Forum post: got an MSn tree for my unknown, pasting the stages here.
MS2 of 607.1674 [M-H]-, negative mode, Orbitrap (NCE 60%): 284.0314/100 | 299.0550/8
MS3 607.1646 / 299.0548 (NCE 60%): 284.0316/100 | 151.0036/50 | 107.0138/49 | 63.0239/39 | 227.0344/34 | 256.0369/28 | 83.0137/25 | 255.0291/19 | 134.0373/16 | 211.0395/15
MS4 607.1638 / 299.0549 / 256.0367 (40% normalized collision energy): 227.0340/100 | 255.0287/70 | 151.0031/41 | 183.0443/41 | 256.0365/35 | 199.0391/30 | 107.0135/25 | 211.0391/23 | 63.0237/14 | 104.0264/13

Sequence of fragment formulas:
C28H31O15-, minus C12H20O9 gives C16H11O6-, minus C2H3O gives C14H8O5-
Q: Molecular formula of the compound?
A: C28H32O15
Q: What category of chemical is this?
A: Flavonoid glycosides
Q: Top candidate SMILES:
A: COc1ccc(-c2cc(=O)c3c(O)cc(OC4OC(COC5OC(C)C(O)C(O)C5O)C(O)C(O)C4O)cc3o2)cc1O
Q: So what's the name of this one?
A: diosmin
Q: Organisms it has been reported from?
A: Citrus reticulata, Citrus deliciosa, Pratia nummularia and 18 more
